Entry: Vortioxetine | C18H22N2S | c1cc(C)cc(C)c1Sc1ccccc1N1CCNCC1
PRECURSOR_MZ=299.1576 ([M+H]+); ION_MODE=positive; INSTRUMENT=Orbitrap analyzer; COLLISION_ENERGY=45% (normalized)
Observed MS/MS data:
<peaks>
44.0493 | 12 = C2H6N+
106.0650 | 5 = C7H8N+
109.0105 | 26 = C6H5S+
117.0572 | 11 = C8H7N+
119.0728 | 7 = C8H9N+
120.0807 | 20 = C8H10N+
148.0216 | 7 = C8H6NS+
150.0372 | 100 = C8H8NS+
</peaks>
